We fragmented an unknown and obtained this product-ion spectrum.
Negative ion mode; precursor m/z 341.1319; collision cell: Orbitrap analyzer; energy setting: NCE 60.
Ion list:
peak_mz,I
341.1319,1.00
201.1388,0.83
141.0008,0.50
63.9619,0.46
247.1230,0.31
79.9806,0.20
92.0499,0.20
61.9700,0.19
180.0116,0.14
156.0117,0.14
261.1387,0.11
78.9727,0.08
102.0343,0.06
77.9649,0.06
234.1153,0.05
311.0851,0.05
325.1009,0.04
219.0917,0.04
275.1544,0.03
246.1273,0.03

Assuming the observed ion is [M-H]-, M is 341.1319 + 1.0073 = 342.1392 Da.
34 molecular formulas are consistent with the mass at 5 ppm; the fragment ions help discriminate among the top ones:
C12H19FN8OS +1.5 ppm, 51%
C9H20F2N8O2S -1.8 ppm, 94%
C19H22N2O2S -3.0 ppm, 100%
C10H24FN6O2PS -3.3 ppm, 94%
C12H27N2O5PS +3.9 ppm, 67%
The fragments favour C19H22N2O2S (-3.0 ppm; RDBE 10).
Peak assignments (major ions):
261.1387 C18H17N2-, loss of CH4O2S
234.1153 C16H14N2-, loss of C3H7O2S
201.1388 C13H17N2-, loss of C6H4O2S
141.0008 C6H5O2S-, loss of C13H16N2
102.0343 C7H4N-, loss of C12H17NO2S
63.9619 O2S-, loss of C19H21N2
61.9700 NOS-, loss of C19H21NO
Proposed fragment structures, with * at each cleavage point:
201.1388 *N=C(*)Nc1c(C(C)C)cccc1C(C)C
141.0008 *c1ccccc1S(*)(=O)=O
Pretty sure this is CC(C)c1cccc(C(C)C)c1NC1=NS(=O)(=O)c2ccccc21 - formula checks out as C19H22N2O2S.
